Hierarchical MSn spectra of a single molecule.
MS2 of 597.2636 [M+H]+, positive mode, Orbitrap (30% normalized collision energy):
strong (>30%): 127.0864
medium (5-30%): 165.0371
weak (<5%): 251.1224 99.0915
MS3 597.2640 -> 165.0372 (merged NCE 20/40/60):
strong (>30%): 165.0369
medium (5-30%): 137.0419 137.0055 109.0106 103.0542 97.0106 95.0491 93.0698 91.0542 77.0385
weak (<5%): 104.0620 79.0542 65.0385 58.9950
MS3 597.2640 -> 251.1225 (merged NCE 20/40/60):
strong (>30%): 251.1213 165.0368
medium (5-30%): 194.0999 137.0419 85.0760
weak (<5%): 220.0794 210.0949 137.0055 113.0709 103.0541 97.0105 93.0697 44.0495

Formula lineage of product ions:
C33H37N6O3S+ -(C24H28N6O2)-> C9H9OS+
{"formula": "C33H36N6O3S", "class": "Anilides", "smiles": "c1(C(=O)Nc2cccc(-c3cn(C)c(=O)c(Nc4ccc(C5C(=O)N(C)CCN5C)cc4)n3)c2C)cc2c(s1)CCCC2"}
